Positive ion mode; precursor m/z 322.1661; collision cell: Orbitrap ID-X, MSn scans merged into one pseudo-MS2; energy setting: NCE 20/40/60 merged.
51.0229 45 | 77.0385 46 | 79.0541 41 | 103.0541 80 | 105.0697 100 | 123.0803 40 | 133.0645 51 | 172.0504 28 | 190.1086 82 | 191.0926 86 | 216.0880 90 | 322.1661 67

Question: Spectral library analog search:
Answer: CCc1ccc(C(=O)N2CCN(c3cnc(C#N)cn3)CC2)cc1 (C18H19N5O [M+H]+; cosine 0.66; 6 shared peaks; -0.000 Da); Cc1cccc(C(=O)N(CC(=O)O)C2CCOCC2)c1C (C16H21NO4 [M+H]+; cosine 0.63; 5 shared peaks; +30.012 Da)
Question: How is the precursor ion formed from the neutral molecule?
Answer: [M+H]+
Question: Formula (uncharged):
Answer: C18H19N5O
Question: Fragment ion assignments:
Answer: 216.0880 C10H10N5O+, 190.1086 C9H12N5+, 133.0645 C9H9O+, 105.0697 C8H9+, 103.0541 C8H7+, 77.0385 C6H5+
Question: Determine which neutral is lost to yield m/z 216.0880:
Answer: C8H10
Question: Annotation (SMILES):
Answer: Cc1ccc(C)c(C(=O)Nc2cnc(-n3nc(C)cc3C)nc2)c1
